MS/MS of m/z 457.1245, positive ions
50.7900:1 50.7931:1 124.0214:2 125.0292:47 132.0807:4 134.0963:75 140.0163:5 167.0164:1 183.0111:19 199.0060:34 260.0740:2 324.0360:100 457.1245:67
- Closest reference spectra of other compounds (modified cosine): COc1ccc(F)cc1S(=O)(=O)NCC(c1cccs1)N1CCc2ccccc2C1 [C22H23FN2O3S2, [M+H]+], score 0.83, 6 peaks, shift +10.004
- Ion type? [M+H]+
- Formulas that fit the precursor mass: C23H24N2O4S2 (-1.2 ppm), C13H29ClN2O11S (-1.8 ppm), C14H24F4N2O8S (-3.8 ppm), C17H22Cl2N8O3 (-4.3 ppm); 178 CHNOPSFCl formulas within 5 ppm
- Provide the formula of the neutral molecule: C23H24N2O4S2
- Precursor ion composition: C23H25N2O4S2+
- Inferred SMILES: O=S(=O)(NCC(c1ccsc1)N1CCc2ccccc2C1)c1ccc2c(c1)OCCO2
- Instrument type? Orbitrap ID-X
- CE: NCE 20%
